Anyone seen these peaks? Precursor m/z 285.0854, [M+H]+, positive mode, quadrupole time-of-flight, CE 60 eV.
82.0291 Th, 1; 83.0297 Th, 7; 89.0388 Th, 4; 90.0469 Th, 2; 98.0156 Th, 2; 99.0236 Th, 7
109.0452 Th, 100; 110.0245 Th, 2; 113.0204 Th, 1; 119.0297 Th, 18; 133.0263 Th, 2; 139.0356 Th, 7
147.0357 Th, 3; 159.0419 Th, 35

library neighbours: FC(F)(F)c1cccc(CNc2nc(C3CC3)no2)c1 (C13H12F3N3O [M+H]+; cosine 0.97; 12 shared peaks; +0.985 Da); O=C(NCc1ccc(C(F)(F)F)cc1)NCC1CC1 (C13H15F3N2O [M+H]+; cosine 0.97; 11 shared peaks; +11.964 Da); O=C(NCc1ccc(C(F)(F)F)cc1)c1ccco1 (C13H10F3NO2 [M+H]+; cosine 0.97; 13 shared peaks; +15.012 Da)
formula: C13H11F3N2O2
smiles: Cc1nc(C(=O)NCc2ccc(C(F)(F)F)cc2)co1
